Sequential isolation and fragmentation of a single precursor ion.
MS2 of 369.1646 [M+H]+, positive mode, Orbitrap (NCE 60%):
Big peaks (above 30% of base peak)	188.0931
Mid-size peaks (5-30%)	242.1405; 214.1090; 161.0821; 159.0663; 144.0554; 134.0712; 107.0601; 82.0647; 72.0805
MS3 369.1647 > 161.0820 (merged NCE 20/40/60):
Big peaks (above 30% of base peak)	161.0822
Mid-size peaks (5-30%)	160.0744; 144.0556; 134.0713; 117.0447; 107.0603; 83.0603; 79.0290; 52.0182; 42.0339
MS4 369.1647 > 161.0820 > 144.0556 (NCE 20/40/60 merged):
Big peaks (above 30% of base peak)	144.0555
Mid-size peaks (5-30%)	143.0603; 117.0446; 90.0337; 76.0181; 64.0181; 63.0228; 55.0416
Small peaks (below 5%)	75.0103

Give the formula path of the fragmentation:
C16H20F3N6O+ -(C8H11F3N2O)-> C8H9N4+ -(H3N)-> C8H6N3+
Formula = C16H19F3N6O
Smiles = Cn1nccc1-c1ccc(N2CCC(C(=O)NCC(F)(F)F)CC2)nn1
